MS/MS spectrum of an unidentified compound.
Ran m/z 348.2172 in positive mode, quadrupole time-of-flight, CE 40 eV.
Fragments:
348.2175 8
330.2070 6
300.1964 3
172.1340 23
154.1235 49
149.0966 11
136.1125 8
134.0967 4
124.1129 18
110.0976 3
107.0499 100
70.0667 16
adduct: [M+H]+
neutral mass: 347.2097
precursor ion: C20H30NO4+
fragments: 330.2070 C20H28NO3+; 172.1340 C9H18NO2+; 154.1235 C9H16NO+; 149.0966 C10H13O+; 136.1125 C9H14N+; 124.1129 C8H14N+; 107.0499 C7H7O+; 70.0667 C4H8N+
formula: C20H29NO4
rdbe: 7
smiles: CC(C)Oc1ccc(CC(=O)N2CCCC2C2COCCC2O)cc1
